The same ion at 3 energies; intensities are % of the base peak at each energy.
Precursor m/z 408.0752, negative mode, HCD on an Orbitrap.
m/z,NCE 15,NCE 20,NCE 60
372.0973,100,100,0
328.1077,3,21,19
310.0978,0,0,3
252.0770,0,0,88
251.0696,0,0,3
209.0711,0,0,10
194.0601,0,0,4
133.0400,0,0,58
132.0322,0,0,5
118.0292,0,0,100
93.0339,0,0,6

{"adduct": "[M+Cl]-", "fragments": "372.0973 C21H14N3O4-; 328.1077 C20H14N3O2-; 252.0770 C14H10N3O2-", "formula": "C21H15N3O4", "class": "Organoheterocyclic compounds > Azoles > Triazoles", "smiles": "O=C(O)c1ccc(-n2nc(-c3ccccc3O)nc2-c2ccccc2O)cc1", "name": "Deferasirox"}
